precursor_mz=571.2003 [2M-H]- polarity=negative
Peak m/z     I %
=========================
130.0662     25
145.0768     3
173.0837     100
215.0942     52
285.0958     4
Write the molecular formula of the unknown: C12H13F3N4O. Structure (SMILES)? Cc1ccc(Cc2nnn(CC(O)C(F)(F)F)n2)cc1. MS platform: Bruker timsTOF Pro 2. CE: 40 eV. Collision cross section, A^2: 220.9.
